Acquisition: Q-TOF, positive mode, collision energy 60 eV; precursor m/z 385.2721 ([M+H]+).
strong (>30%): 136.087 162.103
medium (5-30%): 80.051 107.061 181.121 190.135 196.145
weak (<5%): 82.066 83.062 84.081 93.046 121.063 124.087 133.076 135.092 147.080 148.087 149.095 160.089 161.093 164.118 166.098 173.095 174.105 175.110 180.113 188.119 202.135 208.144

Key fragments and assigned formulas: 196.145 C10H18N3O+; 190.135 C11H16N3+; 162.103 C9H12N3+; 136.087 C7H10N3+; 107.061 C6H7N2+
Predicted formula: C21H32N6O
How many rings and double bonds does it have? 9
Functional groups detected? methoxy; piperidine; pyrimidine
Identify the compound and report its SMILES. n1cnc(N2CCC(Nc3cc(COC)nc(C(C)(C)C)n3)CC2)cc1CC
